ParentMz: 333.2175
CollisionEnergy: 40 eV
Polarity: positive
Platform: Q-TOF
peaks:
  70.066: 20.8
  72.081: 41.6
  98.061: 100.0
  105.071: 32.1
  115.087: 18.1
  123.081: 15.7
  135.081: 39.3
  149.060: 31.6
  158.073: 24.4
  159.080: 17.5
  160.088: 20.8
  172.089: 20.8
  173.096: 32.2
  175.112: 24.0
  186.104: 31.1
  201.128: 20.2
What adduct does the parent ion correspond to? [M+H]+
Formula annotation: C19H28N2O3
Functional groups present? methoxy, urea, benzene ring
Proposed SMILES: Cc1ccc(OC)c(C2(CNC(=O)N(C)CC=C)CCOCC2)c1
